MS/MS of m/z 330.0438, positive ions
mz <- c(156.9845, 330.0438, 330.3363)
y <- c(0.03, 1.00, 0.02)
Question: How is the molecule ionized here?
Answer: [M+H]+
Question: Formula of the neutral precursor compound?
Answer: C16H9ClFN3O2
Question: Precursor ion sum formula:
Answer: C16H10ClFN3O2+
Question: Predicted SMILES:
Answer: Cc1nc2cc(-c3noc(-c4c(F)cccc4Cl)n3)ccc2o1
Question: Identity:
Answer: 5-[5-(2-chloro-6-fluorophenyl)-1,2,4-oxadiazol-3-yl]-2-methyl-1,3-benzoxazole
Question: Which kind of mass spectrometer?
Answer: Orbitrap ID-X
Question: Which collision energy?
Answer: NCE 20%
